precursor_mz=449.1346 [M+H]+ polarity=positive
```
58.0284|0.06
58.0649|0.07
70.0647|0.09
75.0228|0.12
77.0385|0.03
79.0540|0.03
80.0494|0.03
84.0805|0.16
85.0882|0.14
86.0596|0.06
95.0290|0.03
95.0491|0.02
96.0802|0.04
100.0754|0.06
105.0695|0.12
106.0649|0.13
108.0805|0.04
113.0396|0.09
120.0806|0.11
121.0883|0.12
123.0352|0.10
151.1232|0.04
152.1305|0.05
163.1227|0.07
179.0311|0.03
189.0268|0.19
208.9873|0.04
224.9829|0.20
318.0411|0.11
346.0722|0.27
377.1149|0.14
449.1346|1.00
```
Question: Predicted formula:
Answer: C19H23F3N2O5S
Question: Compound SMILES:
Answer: CC1OC2(CC3CCC(C2)N3S(=O)(=O)c2ccc(OC(F)(F)F)cc2)CN(C)C1=O
Question: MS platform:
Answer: Orbitrap ID-X, MSn scans merged into one pseudo-MS2
Question: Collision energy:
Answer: merged NCE 20/40/45/60
